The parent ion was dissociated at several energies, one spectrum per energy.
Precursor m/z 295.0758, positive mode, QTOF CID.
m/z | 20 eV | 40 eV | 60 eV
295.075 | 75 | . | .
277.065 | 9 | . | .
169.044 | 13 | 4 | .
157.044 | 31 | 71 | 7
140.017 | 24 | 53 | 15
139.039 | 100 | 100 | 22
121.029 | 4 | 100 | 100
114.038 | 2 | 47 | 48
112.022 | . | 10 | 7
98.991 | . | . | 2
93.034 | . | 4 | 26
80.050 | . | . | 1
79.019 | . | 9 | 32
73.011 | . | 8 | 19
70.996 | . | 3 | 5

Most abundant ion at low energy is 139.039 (C7H7O3+); at high energy it is 121.029 (C7H5O2+).
{"adduct": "[M+H]+", "fragments": "169.044 C7H9N2OS+, 157.044 C6H9N2OS+, 140.017 C6H6NOS+, 139.039 C7H7O3+, 121.029 C7H5O2+, 114.038 C5H8NS+, 93.034 C6H5O+, 79.019 C5H3O+", "formula": "C13H14N2O4S", "smiles": "Cc1nc(C)c(C(=O)NCc2cc(C(=O)O)c(C)o2)s1"}
